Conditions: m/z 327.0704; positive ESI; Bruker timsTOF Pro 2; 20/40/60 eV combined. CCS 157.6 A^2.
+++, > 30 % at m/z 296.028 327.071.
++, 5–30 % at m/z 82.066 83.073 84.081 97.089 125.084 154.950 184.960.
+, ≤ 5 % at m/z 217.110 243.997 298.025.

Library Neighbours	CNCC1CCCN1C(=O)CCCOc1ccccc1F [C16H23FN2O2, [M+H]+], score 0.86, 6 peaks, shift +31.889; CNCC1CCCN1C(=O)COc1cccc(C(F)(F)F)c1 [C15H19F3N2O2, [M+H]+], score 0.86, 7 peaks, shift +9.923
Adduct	[M+H]+
Formula	C14H19BrN2O2
Smiles	CNCC1CCCN1C(=O)COc1cccc(Br)c1
Name	2-(3-bromophenoxy)-1-{2-[(methylamino)methyl]pyrrolidin-1-yl}ethan-1-one
